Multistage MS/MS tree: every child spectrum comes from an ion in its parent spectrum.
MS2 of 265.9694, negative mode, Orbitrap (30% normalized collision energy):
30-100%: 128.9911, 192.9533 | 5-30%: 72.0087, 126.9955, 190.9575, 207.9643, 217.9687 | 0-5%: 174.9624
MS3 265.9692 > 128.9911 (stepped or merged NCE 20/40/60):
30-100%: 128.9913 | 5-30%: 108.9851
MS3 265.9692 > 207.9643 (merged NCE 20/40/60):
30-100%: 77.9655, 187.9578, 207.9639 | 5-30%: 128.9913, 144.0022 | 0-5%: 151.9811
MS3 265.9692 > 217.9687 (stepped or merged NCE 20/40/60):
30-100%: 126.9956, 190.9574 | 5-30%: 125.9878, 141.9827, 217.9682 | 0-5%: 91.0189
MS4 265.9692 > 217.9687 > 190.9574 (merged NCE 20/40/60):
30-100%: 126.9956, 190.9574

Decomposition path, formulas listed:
C8H6ClFNO4S- -(C2H3NO4S)-> C6H3ClF-
C8H6ClFNO4S- -(C2H2O2)-> C6H4ClFNO2S-
C8H6ClFNO4S- -(CHFO)-> C7H5ClNO3S- -(CHN)-> C6H4ClO3S-
ADDUCT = [M-H]-
FORMULA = C8H7ClFNO4S
SMILES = O=C(O)CNS(=O)(=O)c1cc(Cl)ccc1F
